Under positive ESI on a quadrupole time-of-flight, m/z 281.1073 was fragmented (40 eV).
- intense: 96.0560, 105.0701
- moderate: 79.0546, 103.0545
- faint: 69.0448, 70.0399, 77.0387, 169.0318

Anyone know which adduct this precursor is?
[M+H]+
Candidate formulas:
C12H16N4O2S (+2.2 ppm), C10H21N2O3PS (-3.7 ppm), C9H20N4O2S2 (-9.8 ppm); 28 CHNOPSFCl formulas within 10 ppm
Elemental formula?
C12H16N4O2S
Major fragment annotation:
105.0701 C8H9+, 103.0545 C8H7+, 96.0560 C4H6N3+
Substructure-indicative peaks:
77.0387 = phenyl
double_bond_equivalents:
7
Putative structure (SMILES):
Cc1cc(S(=O)(=O)NC(C)c2nc[nH]n2)ccc1C
